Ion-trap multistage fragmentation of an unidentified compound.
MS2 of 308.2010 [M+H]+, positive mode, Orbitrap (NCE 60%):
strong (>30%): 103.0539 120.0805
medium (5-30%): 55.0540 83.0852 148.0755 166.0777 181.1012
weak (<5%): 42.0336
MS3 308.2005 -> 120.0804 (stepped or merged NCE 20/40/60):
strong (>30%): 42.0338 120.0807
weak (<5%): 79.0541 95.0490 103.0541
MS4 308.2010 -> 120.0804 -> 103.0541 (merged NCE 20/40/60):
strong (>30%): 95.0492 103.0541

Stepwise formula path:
C21H26NO+ -(C13H16O)-> C8H10N+ -(H3N)-> C8H7+
Q: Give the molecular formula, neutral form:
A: C21H25NO
Q: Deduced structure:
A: CC(C(=O)NC1CCCCC1)(c1ccccc1)c1ccccc1
